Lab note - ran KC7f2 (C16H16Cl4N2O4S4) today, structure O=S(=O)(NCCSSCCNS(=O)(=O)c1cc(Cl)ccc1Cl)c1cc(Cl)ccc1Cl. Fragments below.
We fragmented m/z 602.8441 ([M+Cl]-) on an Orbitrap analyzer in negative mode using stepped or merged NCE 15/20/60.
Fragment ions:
Tall [30-100%]: m/z 219.929 245.946 [C8H5ClNO2S2-] 281.922 [C8H6Cl2NO2S2-] 320.885 566.867 [C16H15Cl4N2O4S4-]
